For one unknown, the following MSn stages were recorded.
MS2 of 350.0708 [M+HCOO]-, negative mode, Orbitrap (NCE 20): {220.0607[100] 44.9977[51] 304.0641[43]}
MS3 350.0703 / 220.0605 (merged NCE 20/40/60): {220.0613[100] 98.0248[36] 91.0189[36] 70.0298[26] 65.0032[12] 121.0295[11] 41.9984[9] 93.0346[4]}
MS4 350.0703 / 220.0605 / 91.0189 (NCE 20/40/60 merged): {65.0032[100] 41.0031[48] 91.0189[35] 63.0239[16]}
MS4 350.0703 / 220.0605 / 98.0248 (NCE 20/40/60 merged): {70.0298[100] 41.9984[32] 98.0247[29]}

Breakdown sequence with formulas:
C16H16NO6S-, minus C5H6O2S gives C11H10NO4-, minus C5H7NO3 gives C6H3O-
C16H16NO6S-, minus C5H6O2S gives C11H10NO4-, minus C7H6O2 gives C4H4NO2-
- Neutral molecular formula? C15H15NO4S
- Identify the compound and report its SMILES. C(NC(=O)c1ccc2c(c1)OCO2)C(C)(O)c1cccs1
